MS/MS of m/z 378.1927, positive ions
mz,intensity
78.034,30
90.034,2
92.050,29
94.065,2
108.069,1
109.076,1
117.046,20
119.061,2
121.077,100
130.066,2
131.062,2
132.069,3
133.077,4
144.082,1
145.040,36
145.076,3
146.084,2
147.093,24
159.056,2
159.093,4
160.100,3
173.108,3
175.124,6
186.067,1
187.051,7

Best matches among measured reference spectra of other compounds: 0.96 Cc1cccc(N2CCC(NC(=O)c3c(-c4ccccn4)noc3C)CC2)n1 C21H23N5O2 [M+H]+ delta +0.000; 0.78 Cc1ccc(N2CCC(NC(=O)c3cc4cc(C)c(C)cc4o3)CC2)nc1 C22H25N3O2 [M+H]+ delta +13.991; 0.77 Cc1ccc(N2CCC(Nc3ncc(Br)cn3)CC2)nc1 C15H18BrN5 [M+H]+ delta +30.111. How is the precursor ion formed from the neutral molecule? [M+H]+. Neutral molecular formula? C21H23N5O2. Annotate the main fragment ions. 145.040 C8H5N2O+; 121.077 C7H9N2+; 78.034 C5H4N+. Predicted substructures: amide, pyridine, piperidine. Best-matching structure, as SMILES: Cc1ccc(N2CCC(NC(=O)c3c(-c4ccccn4)noc3C)CC2)nc1. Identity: 5-methyl-N-[1-(5-methylpyridin-2-yl)piperidin-4-yl]-3-(pyridin-2-yl)-1,2-oxazole-4-carboxamide. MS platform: Bruker timsTOF Pro 2. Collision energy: 60 eV. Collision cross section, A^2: 191.7.
